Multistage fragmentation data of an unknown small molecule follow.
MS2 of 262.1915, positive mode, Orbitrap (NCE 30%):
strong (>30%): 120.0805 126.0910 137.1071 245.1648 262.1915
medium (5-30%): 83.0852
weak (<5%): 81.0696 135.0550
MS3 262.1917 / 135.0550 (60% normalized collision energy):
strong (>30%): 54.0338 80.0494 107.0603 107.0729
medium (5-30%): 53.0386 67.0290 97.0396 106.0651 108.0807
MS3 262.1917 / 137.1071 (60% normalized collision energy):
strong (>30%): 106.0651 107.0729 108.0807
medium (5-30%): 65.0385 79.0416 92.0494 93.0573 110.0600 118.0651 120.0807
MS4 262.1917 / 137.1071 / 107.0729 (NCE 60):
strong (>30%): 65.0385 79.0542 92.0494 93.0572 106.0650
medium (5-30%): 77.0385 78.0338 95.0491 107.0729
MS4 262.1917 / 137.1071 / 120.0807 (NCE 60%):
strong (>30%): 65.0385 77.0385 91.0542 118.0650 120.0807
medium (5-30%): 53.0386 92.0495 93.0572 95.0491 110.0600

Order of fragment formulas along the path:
C15H24N3O+, minus C7H11NO gives C8H13N2+, minus CH4N gives C7H9N+
C15H24N3O+, minus C7H11NO gives C8H13N2+, minus H3N gives C8H10N+
Q: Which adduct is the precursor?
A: [M+H]+
Q: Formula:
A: C15H23N3O
Q: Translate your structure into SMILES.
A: Cc1ccncc1CCNC(=O)C1CCC(N)CC1
